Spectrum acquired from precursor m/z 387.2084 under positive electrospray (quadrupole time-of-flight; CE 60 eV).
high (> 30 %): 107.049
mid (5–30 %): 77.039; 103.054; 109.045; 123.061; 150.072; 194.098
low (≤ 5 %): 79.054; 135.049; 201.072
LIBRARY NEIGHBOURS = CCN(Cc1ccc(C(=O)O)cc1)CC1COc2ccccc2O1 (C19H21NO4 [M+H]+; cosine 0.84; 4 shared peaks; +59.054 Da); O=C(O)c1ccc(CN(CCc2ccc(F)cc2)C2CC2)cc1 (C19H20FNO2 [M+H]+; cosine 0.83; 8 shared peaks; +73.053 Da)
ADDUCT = [M+H]+
FORMULA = C22H27FN2O3
FRAGMENTS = 194.098 C11H13FNO+; 107.049 C7H7O+; 103.054 C8H7+
GROUPS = amide, tertiary amine, benzene ring, morpholine, aryl fluoride
SMILES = CC(C)Oc1ccc(CNC(=O)C(c2ccccc2F)N2CCOCC2)cc1
